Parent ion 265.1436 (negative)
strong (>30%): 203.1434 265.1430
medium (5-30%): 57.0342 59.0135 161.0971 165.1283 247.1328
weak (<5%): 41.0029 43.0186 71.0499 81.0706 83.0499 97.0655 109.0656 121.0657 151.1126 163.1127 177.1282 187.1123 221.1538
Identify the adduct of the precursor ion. [M-H]-
Neutral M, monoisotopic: 266.1518
Formulas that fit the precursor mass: C10H23ClN4O2 (-0.3 ppm), C13H24F2OS (-2.7 ppm), C15H22O4 (-3.5 ppm); 6 CHNOPSFCl formulas within 5 ppm
What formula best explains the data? C15H22O4
MS2 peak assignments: 247.1328 C15H19O3-, 221.1538 C14H21O2-, 203.1434 C14H19O-, 177.1282 C12H17O-, 165.1283 C11H17O-, 161.0971 C11H13O-, 59.0135 C2H3O2-, 57.0342 C3H5O-
Output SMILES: C1(O)CCC2(C)CCC(C(=C)C(=O)O)CC12C(C)=O
Common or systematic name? Cyperanic acid
State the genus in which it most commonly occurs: Dittrichia
Which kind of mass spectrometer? Orbitrap ID-X, MSn scans merged into one pseudo-MS2
Which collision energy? NCE 20/40/45/60 merged
